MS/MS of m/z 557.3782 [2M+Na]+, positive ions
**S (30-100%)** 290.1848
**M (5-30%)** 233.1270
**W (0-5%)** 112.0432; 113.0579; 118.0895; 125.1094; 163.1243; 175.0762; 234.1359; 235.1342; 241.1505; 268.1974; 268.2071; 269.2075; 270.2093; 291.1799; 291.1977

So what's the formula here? C14H25N3O2. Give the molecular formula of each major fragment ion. 290.1848 C14H25N3NaO2+; 233.1270 C11H18N2NaO2+. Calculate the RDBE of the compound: 4. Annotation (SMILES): C1CCN(C(C)=O)CC1N(C)C(=O)C1CCN1CC. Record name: N-(1-acetylpiperidin-3-yl)-1-ethyl-N-methylazetidine-2-carboxamide. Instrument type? Bruker timsTOF Pro 2. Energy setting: 40 eV. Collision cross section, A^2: 226.9.
